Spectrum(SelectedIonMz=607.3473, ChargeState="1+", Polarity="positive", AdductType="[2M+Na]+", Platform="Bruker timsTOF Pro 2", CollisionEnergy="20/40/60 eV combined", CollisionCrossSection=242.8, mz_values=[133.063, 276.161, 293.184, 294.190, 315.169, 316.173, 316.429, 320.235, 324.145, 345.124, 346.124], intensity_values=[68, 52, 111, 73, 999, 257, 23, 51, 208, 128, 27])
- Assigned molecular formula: C16H24N2O3
- Structure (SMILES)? Cc1ccccc1OCCCC(=O)NCC(C)(C)C(N)=O
